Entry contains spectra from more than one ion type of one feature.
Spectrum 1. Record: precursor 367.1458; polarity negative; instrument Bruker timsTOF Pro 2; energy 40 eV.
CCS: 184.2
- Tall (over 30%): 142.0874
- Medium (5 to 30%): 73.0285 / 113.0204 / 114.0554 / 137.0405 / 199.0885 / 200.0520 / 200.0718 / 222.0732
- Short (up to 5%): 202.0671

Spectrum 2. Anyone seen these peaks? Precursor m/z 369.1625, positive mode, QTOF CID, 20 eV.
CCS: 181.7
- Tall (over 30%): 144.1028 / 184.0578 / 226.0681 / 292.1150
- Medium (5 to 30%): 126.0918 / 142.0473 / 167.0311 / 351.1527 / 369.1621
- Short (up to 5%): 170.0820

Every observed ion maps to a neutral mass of 368.1531 from 367.1458 as [M-H]-, 368.1552 from 369.1625 as [M+H]+.
{"formula": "C18H22F2N2O4", "fragments": "from the [M-H]- precursor, 222.0732 C12H10F2NO-; 142.0874 C7H12NO2-; 114.0554 C5H8NO2-; 113.0204 C6H3F2-; 73.0285 C3H5O2-", "smiles": "N(C(C)=O)C(CC(=O)N(CC(C)C(=O)O)C1CC1)c1c(F)cccc1F"}
